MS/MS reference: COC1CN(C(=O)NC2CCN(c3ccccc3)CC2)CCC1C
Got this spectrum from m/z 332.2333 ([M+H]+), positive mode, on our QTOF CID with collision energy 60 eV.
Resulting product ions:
major: m/z 104.0504 [C7H6N+],106.0663 [C7H8N+],132.0812 [C9H10N+],158.0973 [C11H12N+],160.1127 [C11H14N+]
moderate: m/z 77.0395 [C6H5+],79.0557 [C6H7+],82.0665 [C5H8N+],83.0742 [C5H9N+],84.0820 [C5H10N+],96.0814 [C6H10N+],97.0885 [C6H11N+],98.0976 [C6H12N+],114.0557 [C5H8NO2+],117.0576 [C8H7N+],118.0655 [C8H8N+],130.0661 [C9H8N+],144.0827 [C10H10N+],145.0888 [C10H11N+],156.1037 [C8H14NO2+]
Collision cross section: 181.0
